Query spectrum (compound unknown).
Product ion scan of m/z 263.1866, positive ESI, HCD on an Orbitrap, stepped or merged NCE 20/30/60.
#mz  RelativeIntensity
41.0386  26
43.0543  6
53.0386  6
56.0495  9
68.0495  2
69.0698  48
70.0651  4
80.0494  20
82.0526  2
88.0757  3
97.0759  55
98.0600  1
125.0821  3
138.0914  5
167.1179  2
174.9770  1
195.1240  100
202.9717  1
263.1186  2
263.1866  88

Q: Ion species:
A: [M+H]+
Q: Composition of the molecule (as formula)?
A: C14H22N4O
Q: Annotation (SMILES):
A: CC1CC(n2nnc3c2CN(C(=O)C(C)C)CC3)C1
